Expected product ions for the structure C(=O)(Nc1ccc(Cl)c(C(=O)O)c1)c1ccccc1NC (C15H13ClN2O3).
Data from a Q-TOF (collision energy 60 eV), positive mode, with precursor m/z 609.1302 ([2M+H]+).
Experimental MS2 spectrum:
30-100%	134.0600 [C8H8NO+]
5-30%	116.0512 [C8H6N+], 91.0559 [C7H7+], 106.0657 [C7H8N+]
0-5%	79.0547 [C6H7+], 126.0119 [C6H5ClN+]
